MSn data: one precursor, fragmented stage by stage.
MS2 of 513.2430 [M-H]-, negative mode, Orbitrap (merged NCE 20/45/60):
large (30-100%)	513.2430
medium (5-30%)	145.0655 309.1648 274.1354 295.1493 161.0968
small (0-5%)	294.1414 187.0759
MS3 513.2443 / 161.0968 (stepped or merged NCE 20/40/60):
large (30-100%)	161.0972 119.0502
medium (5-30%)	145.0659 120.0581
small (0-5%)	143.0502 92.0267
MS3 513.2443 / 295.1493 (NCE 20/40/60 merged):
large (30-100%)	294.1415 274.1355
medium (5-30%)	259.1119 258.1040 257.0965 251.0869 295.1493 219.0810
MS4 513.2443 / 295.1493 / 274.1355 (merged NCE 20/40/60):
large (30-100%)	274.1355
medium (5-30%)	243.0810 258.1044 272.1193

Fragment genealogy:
C33H34FO4-, minus C22H21FO3 gives C11H13O-
- Which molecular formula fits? C33H35FO4
- What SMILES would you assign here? COc1ccc(F)c(-c2ccc(COc3cccc(C(CC(=O)O)C4CC4)c3)cc2C2=CCCC2(C)C)c1
